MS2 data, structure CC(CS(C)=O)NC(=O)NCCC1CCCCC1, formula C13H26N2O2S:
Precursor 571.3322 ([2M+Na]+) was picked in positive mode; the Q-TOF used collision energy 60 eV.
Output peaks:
LARGE (30-100%) at m/z 151.0843 [C6H12N2NaO+], 233.1624 [C12H22N2NaO+], 297.1607 [C13H26N2NaO2S+].
MEDIUM (5-30%) at m/z 80.0471 [C3H7NNa+], 137.0693 [C5H10N2NaO+], 170.0251 [C5H9NNaO2S+].
CCS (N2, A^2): 245.4
